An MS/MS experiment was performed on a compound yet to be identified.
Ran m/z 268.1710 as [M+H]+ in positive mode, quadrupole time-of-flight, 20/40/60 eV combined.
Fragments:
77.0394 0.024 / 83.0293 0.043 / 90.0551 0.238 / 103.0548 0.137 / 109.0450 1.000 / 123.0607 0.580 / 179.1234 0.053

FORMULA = C15H22FNO2
SMILES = COCC(=O)NC(CC(C)(C)C)c1ccc(F)cc1
NAME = N-[1-(4-fluorophenyl)-3,3-dimethylbutyl]-2-methoxyacetamide
